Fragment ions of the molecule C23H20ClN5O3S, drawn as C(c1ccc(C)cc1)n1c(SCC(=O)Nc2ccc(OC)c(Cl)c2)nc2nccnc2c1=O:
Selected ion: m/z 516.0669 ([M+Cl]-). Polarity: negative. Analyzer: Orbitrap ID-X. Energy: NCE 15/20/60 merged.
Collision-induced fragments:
Intense (> 30 %): 267.0877,283.0650,406.1075,135.9967,480.0901 [C23H19ClN5O3S-],162.0414,192.0097. Moderate (5–30 %): 297.0799.
